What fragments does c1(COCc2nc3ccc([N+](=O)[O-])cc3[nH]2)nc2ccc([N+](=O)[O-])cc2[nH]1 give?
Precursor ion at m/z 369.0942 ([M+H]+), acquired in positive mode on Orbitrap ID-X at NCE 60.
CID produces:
<peaks>
118.053(35) <C7H6N2+>
130.053(21) <C8H6N2+>
131.060(5) <C8H7N2+>
132.068(12) <C8H8N2+>
134.048(4)
146.047(100) <C8H6N2O+>
161.059(4)
162.042(4) <C8H6N2O2+>
176.046(21) <C8H6N3O2+>
178.038(10)
192.041(34) <C8H6N3O3+>
</peaks>
